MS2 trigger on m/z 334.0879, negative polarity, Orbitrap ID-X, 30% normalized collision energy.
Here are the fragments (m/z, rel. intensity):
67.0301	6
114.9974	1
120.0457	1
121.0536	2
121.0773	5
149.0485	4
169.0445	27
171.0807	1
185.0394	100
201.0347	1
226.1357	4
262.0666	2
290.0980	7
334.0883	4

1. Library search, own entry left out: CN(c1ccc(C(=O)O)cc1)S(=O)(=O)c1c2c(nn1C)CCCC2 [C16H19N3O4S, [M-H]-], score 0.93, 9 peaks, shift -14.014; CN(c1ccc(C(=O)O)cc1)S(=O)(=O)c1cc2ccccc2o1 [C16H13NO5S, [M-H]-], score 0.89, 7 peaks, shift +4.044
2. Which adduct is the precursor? [M-H]-
3. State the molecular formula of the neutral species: C15H17N3O4S
4. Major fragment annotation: 290.0980 C14H16N3O2S-; 169.0445 C7H9N2OS-; 67.0301 C3H3N2-
5. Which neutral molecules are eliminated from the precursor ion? CO2 (carbon dioxide) to 290.0980
6. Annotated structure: CN(c1ccc(C(=O)O)cc1)S(=O)(=O)c1ccnn1C1CCC1
